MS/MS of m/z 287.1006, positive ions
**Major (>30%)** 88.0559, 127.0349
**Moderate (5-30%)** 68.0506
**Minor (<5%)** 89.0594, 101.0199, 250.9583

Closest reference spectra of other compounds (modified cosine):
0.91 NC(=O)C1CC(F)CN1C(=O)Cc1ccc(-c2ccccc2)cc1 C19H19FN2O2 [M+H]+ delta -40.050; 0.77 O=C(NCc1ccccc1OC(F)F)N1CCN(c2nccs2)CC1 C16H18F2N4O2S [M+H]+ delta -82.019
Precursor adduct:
[M+H]+
Exact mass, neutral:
286.0929
Top-ranked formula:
C13H13F3N2O2
Determine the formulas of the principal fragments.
127.0349 C7H5F2+; 88.0559 C4H7FN+; 68.0506 C4H6N+
Rings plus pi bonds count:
7
Structure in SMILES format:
NC(=O)C1CC(F)CN1C(=O)Cc1ccc(F)cc1F
Instrument:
Bruker timsTOF Pro 2
CE:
40 eV
CCS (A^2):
158.6
